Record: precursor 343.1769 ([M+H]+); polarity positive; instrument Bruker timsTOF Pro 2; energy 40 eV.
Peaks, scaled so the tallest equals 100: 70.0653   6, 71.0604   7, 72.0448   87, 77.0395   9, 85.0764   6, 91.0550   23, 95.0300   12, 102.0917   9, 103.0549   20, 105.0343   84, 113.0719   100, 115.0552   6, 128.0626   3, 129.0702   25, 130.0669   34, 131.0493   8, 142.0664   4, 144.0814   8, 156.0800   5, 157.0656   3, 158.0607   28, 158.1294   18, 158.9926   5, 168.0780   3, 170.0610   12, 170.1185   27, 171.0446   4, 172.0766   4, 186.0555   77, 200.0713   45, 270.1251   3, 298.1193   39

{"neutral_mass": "342.1692", "precursor_ion": "C18H23N4O3+", "fragments": "186.0555 C11H8NO2+; 113.0719 C5H9N2O+; 72.0448 C3H6NO+", "diagnostic_ions": "77.0395 = phenyl", "formula": "C18H22N4O3", "rdbe": "10", "groups": "amide; urea; benzene ring; piperazine", "name": "N,N-dimethyl-4-[2-(5-phenyl-1,2-oxazol-3-yl)acetyl]piperazine-1-carboxamide", "smiles": "CN(C)C(=O)N1CCN(C(=O)Cc2cc(-c3ccccc3)on2)CC1"}
